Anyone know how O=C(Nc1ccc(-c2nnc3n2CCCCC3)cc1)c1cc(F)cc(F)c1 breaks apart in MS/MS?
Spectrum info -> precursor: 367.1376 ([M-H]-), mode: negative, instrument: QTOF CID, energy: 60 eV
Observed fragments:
m/z (Th):
93.0150 113.0208 73.0090 198.0549
rel_int:
100 42 22 2
assignment:
[C6H2F-] [C6H3F2-] - [C10H6N4O-]
CCS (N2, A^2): 196.7
